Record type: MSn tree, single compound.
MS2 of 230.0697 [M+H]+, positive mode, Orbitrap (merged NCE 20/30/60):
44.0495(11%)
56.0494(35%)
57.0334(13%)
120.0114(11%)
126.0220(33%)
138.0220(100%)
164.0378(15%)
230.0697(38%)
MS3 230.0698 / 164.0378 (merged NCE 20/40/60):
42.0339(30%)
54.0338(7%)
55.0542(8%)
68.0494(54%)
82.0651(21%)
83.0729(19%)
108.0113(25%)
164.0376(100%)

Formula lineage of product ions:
C6H16NO6S+, minus CH6O3 gives C5H10NO3S+
{"formula": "C6H15NO6S", "smiles": "O=S(=O)(O)CCNC(CO)(CO)CO", "name": "TES"}
